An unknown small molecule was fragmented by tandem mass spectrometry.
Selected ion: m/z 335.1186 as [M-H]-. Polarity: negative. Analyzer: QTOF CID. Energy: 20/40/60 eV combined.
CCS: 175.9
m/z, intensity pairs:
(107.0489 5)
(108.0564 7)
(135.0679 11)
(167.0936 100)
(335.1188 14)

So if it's [M-H]-, the molecule itself is 335.1186 + 1.0073 = 336.1259 Da.
Formula: C15H20N4O3S, +0.8 ppm, RDBE 8 (one of 65 candidates at 10 ppm).
The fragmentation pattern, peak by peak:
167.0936 C7H11N4O-, loss of C8H8O2S
135.0679 C6H7N4-, loss of C9H12O3S
108.0564 C5H6N3-, loss of C10H13NO3S
Cleaved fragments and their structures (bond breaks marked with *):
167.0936 *N1CC(OC)C(c2c[nH]nn2)C1
135.0679 *C1CN(*)CC1c1c[nH]nn1
The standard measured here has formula C15H20N4O3S and structure c1cc(CS(=O)(=O)N2CC(OC)C(c3c[nH]nn3)C2)ccc1C.
